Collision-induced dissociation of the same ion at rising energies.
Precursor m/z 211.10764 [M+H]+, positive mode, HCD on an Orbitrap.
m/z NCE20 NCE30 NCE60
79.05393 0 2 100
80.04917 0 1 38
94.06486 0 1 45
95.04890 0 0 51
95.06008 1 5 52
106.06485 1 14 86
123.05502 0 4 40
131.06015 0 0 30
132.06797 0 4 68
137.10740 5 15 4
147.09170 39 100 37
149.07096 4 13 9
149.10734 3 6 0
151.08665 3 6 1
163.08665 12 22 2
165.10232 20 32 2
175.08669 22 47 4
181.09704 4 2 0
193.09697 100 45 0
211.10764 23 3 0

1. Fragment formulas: 193.09697 C10H13N2O2+; 175.08669 C10H11N2O+; 165.10232 C9H13N2O+; 163.08665 C9H11N2O+; 149.07096 C8H9N2O+; 147.09170 C9H11N2+; 137.10740 C8H13N2+; 132.06797 C8H8N2+
2. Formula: C10H14N2O3
3. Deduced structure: Cn1cc(C(=O)O)c(C2CCOCC2)n1
